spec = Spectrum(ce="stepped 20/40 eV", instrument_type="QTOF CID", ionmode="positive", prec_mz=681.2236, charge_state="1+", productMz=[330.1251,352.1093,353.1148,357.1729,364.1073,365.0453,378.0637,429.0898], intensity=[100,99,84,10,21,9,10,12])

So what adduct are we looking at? [2M+Na]+
Which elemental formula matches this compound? C17H16FN3O3
